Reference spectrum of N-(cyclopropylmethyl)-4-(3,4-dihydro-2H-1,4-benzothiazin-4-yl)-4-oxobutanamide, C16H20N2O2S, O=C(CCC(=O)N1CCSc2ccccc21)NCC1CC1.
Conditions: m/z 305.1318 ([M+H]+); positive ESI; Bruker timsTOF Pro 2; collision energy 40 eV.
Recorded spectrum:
s 30-100%: 100.040 [C4H6NO2+]; 150.002 [C7H4NOS+]; 152.054 [C8H10NS+]; 154.087 [C8H12NO2+]; 178.033 [C9H8NOS+]; 206.064 [C11H12NOS+]; 234.059 [C12H12NO2S+]
m 5-30%: 72.046 [C3H6NO+]; 82.030 [C4H4NO+]; 84.046 [C4H6NO+]; 112.040 [C5H6NO2+]; 124.022 [C6H6NS+]; 125.061 [C7H9O2+]; 126.056 [C6H8NO2+]; 136.023 [C7H6NS+]; 150.039 [C8H8NS+]; 164.018 [C8H6NOS+]; 164.053 [C9H10NS+]
w 0-5%: 178.069 [C10H12NS+]; 188.054 [C11H10NS+]
Ion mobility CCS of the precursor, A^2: 175.1
